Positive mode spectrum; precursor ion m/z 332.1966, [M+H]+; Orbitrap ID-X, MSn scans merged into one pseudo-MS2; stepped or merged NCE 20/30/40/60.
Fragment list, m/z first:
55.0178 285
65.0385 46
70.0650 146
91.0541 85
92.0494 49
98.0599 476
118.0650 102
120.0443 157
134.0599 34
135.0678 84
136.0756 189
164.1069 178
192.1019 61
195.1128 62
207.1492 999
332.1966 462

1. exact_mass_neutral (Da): 331.1896
2. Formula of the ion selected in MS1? C18H26N3O3+
3. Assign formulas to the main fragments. 207.1492 C12H19N2O+, 164.1069 C10H14NO+, 136.0756 C8H10NO+, 98.0599 C5H8NO+, 55.0178 C3H3O+
4. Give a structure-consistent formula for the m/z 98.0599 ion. C5H8NO+
5. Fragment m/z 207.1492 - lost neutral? C6H7NO2
6. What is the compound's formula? C18H25N3O3
7. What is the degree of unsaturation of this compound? 8
8. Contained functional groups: amide; lactam; aniline nitrogen; benzene ring; piperazine
9. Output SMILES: CCOc1ccccc1N1CCN(C(=O)C2CCCC(=O)N2)CC1
